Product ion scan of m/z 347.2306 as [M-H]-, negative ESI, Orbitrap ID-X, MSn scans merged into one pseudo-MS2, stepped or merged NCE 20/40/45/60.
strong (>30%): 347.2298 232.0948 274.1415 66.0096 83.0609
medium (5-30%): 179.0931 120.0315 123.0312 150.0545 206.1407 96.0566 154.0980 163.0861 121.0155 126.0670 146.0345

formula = C16H28N8O
groups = amide, nitrile
smiles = c1(NC(C)C)nc(NC(C)C)nc(N(C#N)CC(=O)N(CC)CC)n1
